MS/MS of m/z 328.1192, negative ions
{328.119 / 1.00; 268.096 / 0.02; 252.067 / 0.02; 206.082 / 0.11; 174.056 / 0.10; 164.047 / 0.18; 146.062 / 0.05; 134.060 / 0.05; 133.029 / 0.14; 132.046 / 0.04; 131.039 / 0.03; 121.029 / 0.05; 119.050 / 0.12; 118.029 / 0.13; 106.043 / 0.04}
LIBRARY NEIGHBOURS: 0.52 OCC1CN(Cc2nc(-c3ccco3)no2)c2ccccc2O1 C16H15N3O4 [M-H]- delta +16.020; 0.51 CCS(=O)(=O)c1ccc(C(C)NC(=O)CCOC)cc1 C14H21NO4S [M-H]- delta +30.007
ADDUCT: [M-H]-
NEUTRAL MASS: 329.1263
FORMULA: C18H19NO5
FRAGMENTS: 164.047 C9H8O3-; 133.029 C8H5O2-; 118.029 C7H4NO-
SMILES: COC(=O)C(c1cccc(O)c1)N(C)Cc1cccc2c1OCO2
INSTRUMENT: Bruker timsTOF Pro 2
COLLISION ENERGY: 20/40/60 eV combined
CCS: 179.5
